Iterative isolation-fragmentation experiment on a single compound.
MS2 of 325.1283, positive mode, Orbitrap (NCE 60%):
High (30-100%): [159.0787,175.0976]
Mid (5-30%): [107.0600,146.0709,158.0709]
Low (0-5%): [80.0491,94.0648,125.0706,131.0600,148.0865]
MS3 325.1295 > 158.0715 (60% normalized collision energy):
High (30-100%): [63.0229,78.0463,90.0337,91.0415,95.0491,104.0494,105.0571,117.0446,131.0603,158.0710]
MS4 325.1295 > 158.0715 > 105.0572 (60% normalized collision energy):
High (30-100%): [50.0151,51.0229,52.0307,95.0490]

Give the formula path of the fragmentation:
C17H17N4O3+ -(C8H9NO3)-> C9H8N3+ -(C2HN2)-> C7H7N+
{"adduct": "[M+H]+", "formula": "C17H16N4O3", "smiles": "c1cc(-n2ccnc2)ncc1CNC(=O)c1cc(OC)ccc1O"}
